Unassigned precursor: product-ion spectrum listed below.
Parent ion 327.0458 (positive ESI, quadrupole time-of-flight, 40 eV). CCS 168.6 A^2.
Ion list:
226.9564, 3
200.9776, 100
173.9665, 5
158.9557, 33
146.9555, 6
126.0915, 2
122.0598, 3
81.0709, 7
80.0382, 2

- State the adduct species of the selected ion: [M+H]+
- Which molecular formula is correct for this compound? C12H15BrN4O2
- Annotated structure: CC1CC(c2nc(Cn3cc(Br)cn3)no2)CCO1
- Annotated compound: 3-[(4-bromo-1H-pyrazol-1-yl)methyl]-5-(2-methyloxan-4-yl)-1,2,4-oxadiazole
